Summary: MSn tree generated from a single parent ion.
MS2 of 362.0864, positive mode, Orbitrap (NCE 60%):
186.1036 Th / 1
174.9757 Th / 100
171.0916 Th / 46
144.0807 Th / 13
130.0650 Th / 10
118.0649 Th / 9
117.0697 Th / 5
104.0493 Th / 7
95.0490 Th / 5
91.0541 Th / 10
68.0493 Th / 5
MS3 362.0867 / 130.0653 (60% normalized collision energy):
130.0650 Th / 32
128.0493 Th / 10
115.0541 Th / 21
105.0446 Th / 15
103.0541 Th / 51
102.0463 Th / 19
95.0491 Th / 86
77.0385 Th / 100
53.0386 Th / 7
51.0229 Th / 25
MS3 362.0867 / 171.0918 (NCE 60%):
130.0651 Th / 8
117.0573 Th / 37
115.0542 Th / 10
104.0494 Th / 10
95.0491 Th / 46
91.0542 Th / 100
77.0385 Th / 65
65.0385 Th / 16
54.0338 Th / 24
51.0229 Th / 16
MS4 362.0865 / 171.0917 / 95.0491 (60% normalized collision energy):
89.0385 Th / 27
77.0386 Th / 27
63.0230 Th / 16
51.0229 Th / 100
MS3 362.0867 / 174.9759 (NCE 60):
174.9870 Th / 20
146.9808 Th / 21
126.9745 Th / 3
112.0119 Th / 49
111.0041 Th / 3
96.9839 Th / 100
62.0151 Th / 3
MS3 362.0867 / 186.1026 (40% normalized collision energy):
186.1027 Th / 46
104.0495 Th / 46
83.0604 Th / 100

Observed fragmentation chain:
C18H15ClF2N3O+, minus C7H4ClF2NO gives C11H11N2+
C18H15ClF2N3O+, minus C11H13N3 gives C7H2ClF2O+
C18H15ClF2N3O+, minus C7H3ClF2O gives C11H12N3+
Adduct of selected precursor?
[M+H]+
Assigned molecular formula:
C18H14ClF2N3O
Which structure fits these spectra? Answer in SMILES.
O=C(NCCc1ccn(-c2ccccc2)n1)c1cc(F)c(F)cc1Cl
